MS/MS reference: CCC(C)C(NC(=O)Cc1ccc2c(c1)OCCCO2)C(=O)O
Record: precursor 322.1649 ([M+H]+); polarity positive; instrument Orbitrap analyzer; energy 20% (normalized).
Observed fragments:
| Peak | m/z (Th) | rel. int. (%) | Ion |
| ----- | ----- | ----- | ----- |
| 1 | 86.096 | 100 | C5H12N+ |
| 2 | 132.102 | 88 | C6H14NO2+ |
| 3 | 163.075 | 46 | C10H11O2+ |
| 4 | 276.159 | 43 | C16H22NO3+ |
| 5 | 304.154 | 2 | C17H22NO4+ |
| 6 | 322.165 | 6 | C17H24NO5+ |
